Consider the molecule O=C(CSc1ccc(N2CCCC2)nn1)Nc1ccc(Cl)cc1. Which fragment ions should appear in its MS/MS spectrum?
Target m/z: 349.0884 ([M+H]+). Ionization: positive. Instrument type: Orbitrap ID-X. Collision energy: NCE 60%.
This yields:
{"mass": [222.0695,194.0745,181.0667,166.0683,153.0113,152.0525,125.0164,124.0212,112.0212,97.0103,70.0648,55.0540], "y": [17,100,7,78,5,31,7,64,8,34,32,6], "ion": ["C10H12N3OS+","C9H12N3S+","C8H11N3S+","","C6H5N2OS+","","C5H5N2S+","","","","C4H8N+","C4H7+"]}
